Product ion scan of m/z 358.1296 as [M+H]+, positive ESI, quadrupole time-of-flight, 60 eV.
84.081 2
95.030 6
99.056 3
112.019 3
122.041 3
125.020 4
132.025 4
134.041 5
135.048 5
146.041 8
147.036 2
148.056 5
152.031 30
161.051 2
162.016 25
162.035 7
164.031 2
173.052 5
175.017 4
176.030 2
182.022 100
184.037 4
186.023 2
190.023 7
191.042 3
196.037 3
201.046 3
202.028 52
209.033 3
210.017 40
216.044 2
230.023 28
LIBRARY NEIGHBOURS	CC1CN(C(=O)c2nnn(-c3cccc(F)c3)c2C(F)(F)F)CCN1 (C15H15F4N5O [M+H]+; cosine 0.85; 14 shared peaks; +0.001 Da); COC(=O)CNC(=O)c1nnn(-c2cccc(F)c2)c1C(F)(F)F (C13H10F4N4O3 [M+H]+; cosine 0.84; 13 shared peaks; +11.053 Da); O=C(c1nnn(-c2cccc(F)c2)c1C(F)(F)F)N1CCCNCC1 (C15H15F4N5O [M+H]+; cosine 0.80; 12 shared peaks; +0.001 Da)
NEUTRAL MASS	357.1213
FORMULA	C15H15F4N5O
FRAGMENTS	190.023 C6H3F3N3O+; 99.056 C4H7N2O+
SMILES	CN(C(=O)c1nnn(-c2cccc(F)c2)c1C(F)(F)F)C1CCNC1
